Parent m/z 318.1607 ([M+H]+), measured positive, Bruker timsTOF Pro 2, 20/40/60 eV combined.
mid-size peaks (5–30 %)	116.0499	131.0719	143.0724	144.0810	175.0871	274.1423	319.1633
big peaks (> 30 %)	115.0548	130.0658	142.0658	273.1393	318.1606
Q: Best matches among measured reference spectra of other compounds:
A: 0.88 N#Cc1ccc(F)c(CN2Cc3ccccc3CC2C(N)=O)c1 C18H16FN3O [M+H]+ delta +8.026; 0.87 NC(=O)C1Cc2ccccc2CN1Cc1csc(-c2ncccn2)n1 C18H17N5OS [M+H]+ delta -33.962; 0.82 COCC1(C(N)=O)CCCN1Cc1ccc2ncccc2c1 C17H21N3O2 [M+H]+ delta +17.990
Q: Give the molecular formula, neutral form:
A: C20H19N3O
Q: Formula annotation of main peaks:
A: 273.1393 C19H17N2+, 142.0658 C10H8N+, 130.0658 C9H8N+
Q: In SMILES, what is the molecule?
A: NC(=O)C1c2ccccc2CCN1Cc1ccc2ccccc2n1
